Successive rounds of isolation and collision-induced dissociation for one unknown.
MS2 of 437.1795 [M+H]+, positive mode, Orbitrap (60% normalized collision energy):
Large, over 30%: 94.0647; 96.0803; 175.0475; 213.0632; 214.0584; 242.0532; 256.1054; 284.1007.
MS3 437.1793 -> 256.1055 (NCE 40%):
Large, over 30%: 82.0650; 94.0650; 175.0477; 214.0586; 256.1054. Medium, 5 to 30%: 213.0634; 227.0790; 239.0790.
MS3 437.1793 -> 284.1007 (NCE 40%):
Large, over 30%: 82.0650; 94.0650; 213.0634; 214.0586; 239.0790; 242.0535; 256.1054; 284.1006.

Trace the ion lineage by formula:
C21H24F3N4O3+ -(C9H11NO3)-> C12H13F3N3+
C21H24F3N4O3+ -(C8H11NO2)-> C13H13F3N3O+
FORMULA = C21H23F3N4O3
SMILES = COc1cccc(NC(=O)N2CCC3CN(c4ccc(C(F)(F)F)cn4)CC32)c1OC
